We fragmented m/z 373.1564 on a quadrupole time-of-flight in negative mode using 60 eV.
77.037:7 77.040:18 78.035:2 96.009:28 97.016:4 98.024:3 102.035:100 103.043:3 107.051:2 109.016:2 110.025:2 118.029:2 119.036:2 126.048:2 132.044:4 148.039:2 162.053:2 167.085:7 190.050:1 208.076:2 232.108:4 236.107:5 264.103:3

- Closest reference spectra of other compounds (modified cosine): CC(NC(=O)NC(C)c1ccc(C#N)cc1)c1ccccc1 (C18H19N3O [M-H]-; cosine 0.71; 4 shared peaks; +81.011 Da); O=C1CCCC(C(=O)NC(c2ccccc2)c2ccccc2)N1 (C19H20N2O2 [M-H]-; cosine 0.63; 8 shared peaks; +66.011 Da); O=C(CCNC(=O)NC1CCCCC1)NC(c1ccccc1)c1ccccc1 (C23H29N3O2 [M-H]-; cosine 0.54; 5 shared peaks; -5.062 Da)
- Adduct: [M-H]-
- What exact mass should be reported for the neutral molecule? 374.1630
- Which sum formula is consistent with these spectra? C23H22N2O3
- Give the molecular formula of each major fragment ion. 236.107 C16H14NO-, 167.085 C13H11-, 132.044 C8H6NO-, 103.043 C7H5N-, 102.035 C7H4N-, 97.016 C4H3NO2-, 96.009 C4H2NO2-, 77.040 C6H5-
- Connectivity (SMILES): O=C(NC(c1ccccc1)c1ccccc1)C1CC(=O)N(Cc2ccco2)C1
